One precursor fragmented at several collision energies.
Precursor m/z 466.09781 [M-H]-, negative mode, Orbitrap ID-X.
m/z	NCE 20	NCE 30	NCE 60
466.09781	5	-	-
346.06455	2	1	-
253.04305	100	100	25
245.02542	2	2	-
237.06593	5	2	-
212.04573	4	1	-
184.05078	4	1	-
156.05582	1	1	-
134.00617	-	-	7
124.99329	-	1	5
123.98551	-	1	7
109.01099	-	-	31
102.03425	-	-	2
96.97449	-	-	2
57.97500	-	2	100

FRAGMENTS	253.04305 C14H9N2OS-
FORMULA	C25H17N5O3S
SMILES	O=C(NN=Cc1ccc(Sc2nc3ccccc3c(=O)n2-c2ccccc2)o1)c1ccncc1
